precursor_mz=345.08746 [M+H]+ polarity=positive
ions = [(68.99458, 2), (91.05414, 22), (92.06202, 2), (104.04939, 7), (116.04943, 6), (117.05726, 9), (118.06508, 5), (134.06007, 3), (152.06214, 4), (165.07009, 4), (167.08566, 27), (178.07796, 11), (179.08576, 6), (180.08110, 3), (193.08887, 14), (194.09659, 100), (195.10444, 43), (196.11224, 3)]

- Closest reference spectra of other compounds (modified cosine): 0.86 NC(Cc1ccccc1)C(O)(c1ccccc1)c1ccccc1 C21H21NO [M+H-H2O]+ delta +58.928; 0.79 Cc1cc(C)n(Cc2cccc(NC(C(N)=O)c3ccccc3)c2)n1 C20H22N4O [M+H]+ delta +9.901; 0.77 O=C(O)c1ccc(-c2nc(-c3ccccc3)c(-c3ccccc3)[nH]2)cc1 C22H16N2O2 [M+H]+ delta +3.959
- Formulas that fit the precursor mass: C15H15F3N2O2S (-1.3 ppm), C7H17ClF4N6OS (-2.1 ppm), C23H11F3 (-3.2 ppm); 55 CHNOPSFCl formulas within 5 ppm
- Formula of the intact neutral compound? C15H15F3N2O2S
- Elemental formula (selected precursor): C15H16F3N2O2S+
- Assign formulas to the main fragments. 195.10444 C14H13N+; 194.09659 C14H12N+; 193.08887 C14H11N+; 179.08576 C14H11+; 178.07796 C14H10+; 117.05726 C8H7N+; 104.04939 C7H6N+; 91.05414 C7H7+
- Unsaturation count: 8
- Annotated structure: NC(c1ccccc1)C(NS(=O)(=O)C(F)(F)F)c1ccccc1
- Which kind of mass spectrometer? Orbitrap ID-X
- CE: NCE 60%
